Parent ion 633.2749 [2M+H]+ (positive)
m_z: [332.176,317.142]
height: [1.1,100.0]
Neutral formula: C16H17FN4O2. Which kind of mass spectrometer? Bruker timsTOF Pro 2. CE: 20 eV. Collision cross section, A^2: 291.4.
